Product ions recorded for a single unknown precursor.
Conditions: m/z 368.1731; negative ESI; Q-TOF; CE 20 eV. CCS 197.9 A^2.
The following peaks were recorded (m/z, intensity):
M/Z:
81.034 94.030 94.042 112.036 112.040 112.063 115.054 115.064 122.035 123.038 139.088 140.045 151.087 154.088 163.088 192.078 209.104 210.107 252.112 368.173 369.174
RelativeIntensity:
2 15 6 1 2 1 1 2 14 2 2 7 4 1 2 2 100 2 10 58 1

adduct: [M-H]-
formula: C19H23N5O3
groups: amide; urea; benzene ring; morpholine; pyrazole
smiles: O=C(Nc1ccn(CC(=O)N2CCOCC2)n1)NC1Cc2ccccc2C1
